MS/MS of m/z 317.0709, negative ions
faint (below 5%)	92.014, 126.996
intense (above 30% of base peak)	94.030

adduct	[M-H]-
formula	C16H15ClN2O3
fragments	126.996 C6H4ClO-; 94.030 C5H4NO-; 92.014 C5H2NO-
smiles	O=C(NC1CCCOc2cc(Cl)ccc21)c1cccc(=O)[nH]1
instrument	Bruker timsTOF Pro 2
collision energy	60 eV
ccs	175.2
